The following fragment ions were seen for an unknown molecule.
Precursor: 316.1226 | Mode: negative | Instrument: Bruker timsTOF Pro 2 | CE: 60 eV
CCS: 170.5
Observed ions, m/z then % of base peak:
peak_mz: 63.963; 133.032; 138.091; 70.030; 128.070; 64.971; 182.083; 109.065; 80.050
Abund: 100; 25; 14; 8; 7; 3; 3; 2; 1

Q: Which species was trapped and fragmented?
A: [M-H]-
Q: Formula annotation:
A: C14H23NO5S
Q: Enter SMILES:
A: CC1(C(=O)O)CCN(C(=O)CCS(=O)(=O)C2CCCC2)C1
